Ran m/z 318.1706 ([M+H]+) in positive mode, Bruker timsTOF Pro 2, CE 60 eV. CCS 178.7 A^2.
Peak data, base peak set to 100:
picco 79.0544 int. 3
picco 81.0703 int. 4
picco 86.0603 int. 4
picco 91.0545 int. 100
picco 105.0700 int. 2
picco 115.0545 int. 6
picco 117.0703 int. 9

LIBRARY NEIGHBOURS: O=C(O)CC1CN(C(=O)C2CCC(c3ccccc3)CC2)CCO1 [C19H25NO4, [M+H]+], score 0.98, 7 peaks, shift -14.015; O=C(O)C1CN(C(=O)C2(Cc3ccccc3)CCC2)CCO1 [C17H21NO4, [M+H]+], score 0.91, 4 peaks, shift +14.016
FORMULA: C18H23NO4
FRAGMENTS: 117.0703 C9H9+; 115.0545 C9H7+; 91.0545 C7H7+; 86.0603 C4H8NO+; 81.0703 C6H9+; 79.0544 C6H7+
SMILES: O=C(O)C1CN(C(=O)C2CCC(c3ccccc3)CC2)CCO1
